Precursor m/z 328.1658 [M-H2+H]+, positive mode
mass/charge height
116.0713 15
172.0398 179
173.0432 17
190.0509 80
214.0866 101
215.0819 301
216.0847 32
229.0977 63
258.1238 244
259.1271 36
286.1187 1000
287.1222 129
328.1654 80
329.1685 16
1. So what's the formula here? C18H23N3O3
2. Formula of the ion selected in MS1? C18H22N3O3+
3. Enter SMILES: Cc1cccc2c(C(=O)N3CCCC(NC(=O)N(C)C)C3)coc12
4. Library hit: 3,3-dimethyl-1-[1-(7-methyl-1-benzofuran-3-carbonyl)piperidin-3-yl]urea
5. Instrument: Bruker timsTOF Pro 2
6. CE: 20 eV
7. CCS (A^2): 175.2
